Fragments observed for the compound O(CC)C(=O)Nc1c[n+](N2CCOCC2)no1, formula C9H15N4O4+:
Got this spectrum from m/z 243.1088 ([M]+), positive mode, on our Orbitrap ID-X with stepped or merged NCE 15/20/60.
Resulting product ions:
30-100%: m/z 86.0599 [C4H8NO+], 56.0494 [C3H6N+]
0-5%: m/z 41.0260 [C2H3N+]
